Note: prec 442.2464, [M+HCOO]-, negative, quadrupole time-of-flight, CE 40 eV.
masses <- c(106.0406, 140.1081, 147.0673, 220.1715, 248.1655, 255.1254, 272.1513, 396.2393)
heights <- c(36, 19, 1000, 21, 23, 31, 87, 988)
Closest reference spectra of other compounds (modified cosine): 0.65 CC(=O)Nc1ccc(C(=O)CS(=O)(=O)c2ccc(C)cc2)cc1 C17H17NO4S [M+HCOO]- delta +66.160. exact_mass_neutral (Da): 397.2478. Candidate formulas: C22H31N5O2 (+1.1 ppm), C17H32ClN9 (+3.2 ppm), C15H36N5O5P (+7.0 ppm); 34 CHNOPSFCl formulas within 10 ppm. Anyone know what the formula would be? C22H31N5O2. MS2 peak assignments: 396.2393 C22H30N5O2-, 272.1513 C14H18N5O-, 147.0673 C7H7N4-. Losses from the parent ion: CH2O2 (formic acid from the adduct) to 396.2393. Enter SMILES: N(C(=O)CC1CCCCC1)C1CCC(C(=O)Nc2cnc3[nH]nc(C)c3c2)CC1.
